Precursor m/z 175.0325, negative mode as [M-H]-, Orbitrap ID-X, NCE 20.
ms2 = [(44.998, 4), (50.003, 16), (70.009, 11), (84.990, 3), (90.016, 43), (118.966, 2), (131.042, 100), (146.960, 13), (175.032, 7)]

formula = C6H6F2N2O2
smiles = FC(F)n1nc(C)cc1C(=O)O
